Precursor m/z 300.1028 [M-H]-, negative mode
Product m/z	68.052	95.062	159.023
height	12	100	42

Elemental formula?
C12H19N3O4S
Write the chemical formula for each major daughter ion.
159.023 C5H7N2O2S-; 95.062 C5H7N2-; 68.052 C4H6N-
Compound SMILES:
Cc1cnn(C)c1S(=O)(=O)N1CCCC(C)C1C(=O)O
Compound:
1-[(1,4-dimethyl-1H-pyrazol-5-yl)sulfonyl]-3-methylpiperidine-2-carboxylic acid
MS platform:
Bruker timsTOF Pro 2
Energy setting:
40 eV
Collision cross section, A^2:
163.1
